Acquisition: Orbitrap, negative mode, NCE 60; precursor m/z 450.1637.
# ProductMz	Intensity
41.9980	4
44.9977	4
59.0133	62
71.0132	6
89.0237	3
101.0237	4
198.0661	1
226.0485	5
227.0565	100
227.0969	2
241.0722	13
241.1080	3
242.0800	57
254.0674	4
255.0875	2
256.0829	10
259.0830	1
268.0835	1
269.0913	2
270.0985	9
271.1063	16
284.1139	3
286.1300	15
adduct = [M+HCOO]-
formula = C18H23N5O6
fragments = 71.0132 C3H3O2-; 59.0133 C2H3O2-; 41.9980 CNO-
diagnostic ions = 41.9980 = cyanate
np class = Alkaloids / Pseudoalkaloids
smiles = Cc1cc2nc3c(=O)[nH]c(=O)nc-3n(CC(O)C(O)C(O)CO)c2cc1N(C)C
name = Roseoflavin
main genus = Streptomyces
